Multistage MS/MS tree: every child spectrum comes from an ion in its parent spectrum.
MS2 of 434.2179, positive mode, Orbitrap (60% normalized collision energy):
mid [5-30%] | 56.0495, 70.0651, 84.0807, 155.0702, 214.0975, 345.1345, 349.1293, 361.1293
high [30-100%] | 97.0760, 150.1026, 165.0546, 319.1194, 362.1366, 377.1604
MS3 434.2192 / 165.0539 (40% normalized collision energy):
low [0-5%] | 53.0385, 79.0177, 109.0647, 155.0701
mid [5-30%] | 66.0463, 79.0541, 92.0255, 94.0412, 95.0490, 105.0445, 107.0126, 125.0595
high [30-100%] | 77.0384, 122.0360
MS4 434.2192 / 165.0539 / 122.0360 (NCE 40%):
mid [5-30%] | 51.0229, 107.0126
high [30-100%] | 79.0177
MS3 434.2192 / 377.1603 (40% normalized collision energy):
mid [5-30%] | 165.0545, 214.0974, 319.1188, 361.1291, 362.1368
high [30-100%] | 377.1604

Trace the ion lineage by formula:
C24H28N5O3+, minus C15H19N5 gives C9H9O3+, minus C2H3O gives C7H6O2+
C24H28N5O3+, minus C3H7N gives C21H21N4O3+
1. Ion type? [M+H]+
2. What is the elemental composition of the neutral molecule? C24H27N5O3
3. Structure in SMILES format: COc1cc(OC)cc(C(=O)Nc2ccc(-c3ccc(N4CCN(C)CC4)nn3)cc2)c1
